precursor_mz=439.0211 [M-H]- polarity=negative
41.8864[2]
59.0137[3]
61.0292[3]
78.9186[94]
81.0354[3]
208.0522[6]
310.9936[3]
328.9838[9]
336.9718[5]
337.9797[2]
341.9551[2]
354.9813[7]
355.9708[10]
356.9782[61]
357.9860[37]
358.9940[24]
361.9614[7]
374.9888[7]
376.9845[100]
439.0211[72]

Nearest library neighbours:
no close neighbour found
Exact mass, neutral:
440.0296
Formula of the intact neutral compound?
C17H15BrF2N4O3
For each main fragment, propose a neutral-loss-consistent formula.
376.9845 C15H8BrF2N4O-, 356.9782 C15H7BrFN4O-, 78.9186 Br-
Which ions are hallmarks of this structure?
78.9186 = bromide
Present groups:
amide, alcohol, aniline nitrogen, benzene ring, imidazole, aryl fluoride, aryl bromide
Enter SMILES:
Cn1cnc2c(F)c(Nc3ccc(Br)cc3F)c(C(=O)NOCCO)cc21
Identify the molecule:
Binimetinib
Instrument:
Orbitrap ID-X
Which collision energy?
20% (normalized)
